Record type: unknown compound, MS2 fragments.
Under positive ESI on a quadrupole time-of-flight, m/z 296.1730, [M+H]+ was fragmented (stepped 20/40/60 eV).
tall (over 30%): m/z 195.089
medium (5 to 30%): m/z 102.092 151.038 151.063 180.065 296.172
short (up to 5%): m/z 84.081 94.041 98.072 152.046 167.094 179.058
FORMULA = C13H21N5O3
SMILES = CCC1(O)CN(C(=O)Nc2c(OC)ncnc2N(C)C)C1
